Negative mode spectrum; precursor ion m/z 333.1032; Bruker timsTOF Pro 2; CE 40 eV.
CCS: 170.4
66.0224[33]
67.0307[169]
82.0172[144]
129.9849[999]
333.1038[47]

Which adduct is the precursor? [M-H]-. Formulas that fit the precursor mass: C15H24ClO4P (+1.2 ppm), C15H18N4O3S (+1.5 ppm), C16H11FN8 (+4.2 ppm), C12H20Cl2N6O (+8.7 ppm), C13H17F3N4OS (+8.9 ppm); 77 CHNOPSFCl formulas within 10 ppm. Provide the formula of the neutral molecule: C15H18N4O3S. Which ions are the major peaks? 129.9849 C3H2N2O2S-; 67.0307 C3H3N2-; 66.0224 C3H2N2-. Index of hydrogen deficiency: 9. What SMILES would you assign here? O=C1CCCCN1Cc1cccc(NS(=O)(=O)c2cn[nH]c2)c1.
